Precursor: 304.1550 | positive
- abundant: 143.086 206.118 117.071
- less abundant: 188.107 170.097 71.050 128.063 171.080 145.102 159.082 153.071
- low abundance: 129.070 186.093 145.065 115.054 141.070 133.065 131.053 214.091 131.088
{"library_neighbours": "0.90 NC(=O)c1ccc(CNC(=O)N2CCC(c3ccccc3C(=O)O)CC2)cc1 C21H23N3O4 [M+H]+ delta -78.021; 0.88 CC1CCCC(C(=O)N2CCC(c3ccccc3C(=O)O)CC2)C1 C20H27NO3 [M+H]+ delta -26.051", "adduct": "[M+H]+", "formula": "C17H21NO4", "fragments": "206.118 C12H16NO2+, 188.107 C12H14NO+, 171.080 C12H11O+, 170.097 C12H12N+, 143.086 C11H11+, 128.063 C10H8+, 117.071 C9H9+, 71.050 C4H7O+", "smiles": "C1(c2ccccc2C(=O)O)CCN(C(=O)C2CCCO2)CC1", "instrument": "Bruker timsTOF Pro 2", "collision_energy": "40 eV", "ccs": "170.6"}
